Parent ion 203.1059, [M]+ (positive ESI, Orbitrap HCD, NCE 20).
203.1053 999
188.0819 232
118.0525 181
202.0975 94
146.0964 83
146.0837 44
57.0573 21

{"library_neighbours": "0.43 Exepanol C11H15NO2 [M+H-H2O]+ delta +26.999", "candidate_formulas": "C8H14FN3O2 (-2.7 ppm), C11H13N3O (+2.9 ppm)", "formula": "C11H13N3O", "neutral_losses": "CH3 (a methyl radical) to 188.0819", "smiles": "CC1CC(=O)NN=C1c1ccc(N)cc1"}
